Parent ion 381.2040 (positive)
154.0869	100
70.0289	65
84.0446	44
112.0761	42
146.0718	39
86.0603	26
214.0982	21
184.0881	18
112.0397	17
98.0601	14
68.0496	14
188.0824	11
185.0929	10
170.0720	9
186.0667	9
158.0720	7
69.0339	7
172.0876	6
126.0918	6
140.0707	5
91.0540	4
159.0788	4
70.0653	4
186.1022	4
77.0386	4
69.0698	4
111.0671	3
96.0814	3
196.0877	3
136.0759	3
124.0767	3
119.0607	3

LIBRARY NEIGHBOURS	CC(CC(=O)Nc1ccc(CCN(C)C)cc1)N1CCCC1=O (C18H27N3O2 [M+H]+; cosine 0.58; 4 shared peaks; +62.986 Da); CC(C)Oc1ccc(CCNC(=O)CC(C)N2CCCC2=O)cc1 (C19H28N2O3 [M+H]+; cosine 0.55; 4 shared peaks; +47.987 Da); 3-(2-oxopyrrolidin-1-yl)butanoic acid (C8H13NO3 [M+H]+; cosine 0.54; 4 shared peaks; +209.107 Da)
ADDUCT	[M+H]+
NEUTRAL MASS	380.1961
FORMULA	C20H24N6O2
RDBE	12
GROUPS	amide; benzene ring; morpholine; imidazole
NAME	4-(2-methyl-1H-imidazol-1-yl)-1-[3-(1-phenyl-1H-1,2,4-triazol-5-yl)morpholin-4-yl]butan-1-one
SMILES	Cc1nccn1CCCC(=O)N1CCOCC1c1ncnn1-c1ccccc1
INSTRUMENT	Bruker timsTOF Pro 2
COLLISION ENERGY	60 eV
CCS	185.7
